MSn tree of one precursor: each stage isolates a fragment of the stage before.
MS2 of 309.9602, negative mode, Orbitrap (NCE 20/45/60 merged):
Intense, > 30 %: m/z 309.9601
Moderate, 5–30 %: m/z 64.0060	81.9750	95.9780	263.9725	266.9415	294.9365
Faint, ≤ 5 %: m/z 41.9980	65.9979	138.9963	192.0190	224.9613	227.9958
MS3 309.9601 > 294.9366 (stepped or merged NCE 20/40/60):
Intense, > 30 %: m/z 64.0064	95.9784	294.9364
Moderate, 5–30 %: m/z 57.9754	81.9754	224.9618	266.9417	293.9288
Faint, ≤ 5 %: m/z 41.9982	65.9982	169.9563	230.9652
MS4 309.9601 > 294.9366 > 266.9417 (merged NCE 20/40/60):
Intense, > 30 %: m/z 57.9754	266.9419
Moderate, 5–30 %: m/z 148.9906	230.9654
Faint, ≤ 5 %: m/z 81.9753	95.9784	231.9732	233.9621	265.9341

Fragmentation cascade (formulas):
C12H6Cl2N3OS- -(CH3)-> C11H3Cl2N3OS- -(CO)-> C10H3Cl2N3S-
{"adduct": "[M-H]-", "formula": "C12H7Cl2N3OS", "name": "2-(2,4-dichlorophenyl)-4-hydroxy-6-(methylsulfanyl)-5-pyrimidinecarbonitrile", "smiles": "CSc1nc(-c2ccc(Cl)cc2Cl)[nH]c(=O)c1C#N"}
